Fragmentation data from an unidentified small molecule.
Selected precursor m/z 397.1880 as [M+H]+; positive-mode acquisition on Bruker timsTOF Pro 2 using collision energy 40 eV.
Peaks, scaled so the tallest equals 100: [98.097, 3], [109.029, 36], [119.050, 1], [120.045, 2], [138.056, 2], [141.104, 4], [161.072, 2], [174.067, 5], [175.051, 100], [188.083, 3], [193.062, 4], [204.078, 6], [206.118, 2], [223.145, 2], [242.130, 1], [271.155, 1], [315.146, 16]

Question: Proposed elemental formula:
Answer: C21H24N4O4
Question: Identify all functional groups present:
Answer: amide, pyrrolidine, furan, pyrazole
Question: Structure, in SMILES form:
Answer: Cc1ccc(C(=O)N2CCC(C)(CNC(=O)c3cc(-c4ccc(C)o4)n[nH]3)C2)o1
